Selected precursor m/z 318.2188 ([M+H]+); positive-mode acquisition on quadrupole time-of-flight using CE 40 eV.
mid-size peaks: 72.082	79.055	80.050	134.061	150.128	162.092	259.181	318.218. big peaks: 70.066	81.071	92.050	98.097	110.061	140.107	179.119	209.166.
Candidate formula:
C18H27N3O2
Q: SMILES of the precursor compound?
CC(=O)NC1CCC(NC2CCCOC2c2ccncc2)CC1
